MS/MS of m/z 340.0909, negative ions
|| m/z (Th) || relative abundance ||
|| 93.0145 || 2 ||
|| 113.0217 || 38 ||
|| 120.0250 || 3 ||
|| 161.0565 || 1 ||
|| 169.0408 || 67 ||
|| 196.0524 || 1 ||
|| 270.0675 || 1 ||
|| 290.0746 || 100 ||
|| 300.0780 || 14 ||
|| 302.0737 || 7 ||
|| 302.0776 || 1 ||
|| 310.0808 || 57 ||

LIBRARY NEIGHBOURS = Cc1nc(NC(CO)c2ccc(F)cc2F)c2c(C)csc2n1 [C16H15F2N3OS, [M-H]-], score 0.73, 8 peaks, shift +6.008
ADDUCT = [M-H]-
FORMULA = C18H13F2N3O2
FRAGMENTS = 310.0808 C17H10F2N3O-; 302.0737 C18H9FN3O-; 300.0780 C18H10N3O2-; 169.0408 C10H5N2O-; 120.0250 C7H3FN-; 113.0217 C6H3F2-
SMILES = OCC(Nc1ncnc2c1oc1ccccc12)c1c(F)cccc1F
INSTRUMENT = Bruker timsTOF Pro 2
COLLISION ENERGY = 20 eV
CCS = 177.9
